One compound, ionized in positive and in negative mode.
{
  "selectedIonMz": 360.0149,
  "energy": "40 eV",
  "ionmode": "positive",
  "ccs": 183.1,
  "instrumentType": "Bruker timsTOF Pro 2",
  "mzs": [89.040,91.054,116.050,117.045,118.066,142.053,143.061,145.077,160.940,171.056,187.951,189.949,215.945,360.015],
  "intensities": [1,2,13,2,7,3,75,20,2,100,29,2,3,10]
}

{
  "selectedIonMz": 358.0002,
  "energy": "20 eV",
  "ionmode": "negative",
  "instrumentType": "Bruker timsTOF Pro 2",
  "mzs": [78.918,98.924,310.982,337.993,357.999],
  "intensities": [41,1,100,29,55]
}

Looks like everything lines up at 359.0076 from 360.0149 as [M+H]+; 359.0075 from 358.0002 as [M-H]- neutral.
Anyone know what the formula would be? C16H11BrFN3O
What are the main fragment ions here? from the [M-H]- precursor, 337.993 C16H9BrN3O-, 78.918 Br-
Molecular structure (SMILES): O=C(Nc1ccc(Br)cc1F)c1cccc(-n2cccn2)c1
